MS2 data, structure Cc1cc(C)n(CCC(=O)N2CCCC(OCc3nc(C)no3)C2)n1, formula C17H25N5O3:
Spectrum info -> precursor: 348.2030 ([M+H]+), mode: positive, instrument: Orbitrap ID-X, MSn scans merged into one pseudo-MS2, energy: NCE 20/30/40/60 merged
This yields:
strong (>30%): 84.081 [C5H10N+] 97.076 [C5H9N2+] 151.087 [C8H11N2O+]
medium (5-30%): 55.018 [C3H3O+] 138.091 [C8H12NO+] 252.134 [C12H18N3O3+] 348.203 [C17H26N5O3+]
weak (<5%): 56.049 [C3H6N+] 109.076 [C6H9N2+] 320.077
